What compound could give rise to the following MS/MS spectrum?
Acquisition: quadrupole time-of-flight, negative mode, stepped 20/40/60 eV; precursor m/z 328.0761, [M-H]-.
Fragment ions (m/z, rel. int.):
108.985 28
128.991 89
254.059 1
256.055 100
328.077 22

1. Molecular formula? C15H17ClFNO4
2. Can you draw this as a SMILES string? Clc1ccc(C(=O)N(CCC(=O)O)C2CCOCC2)c(F)c1
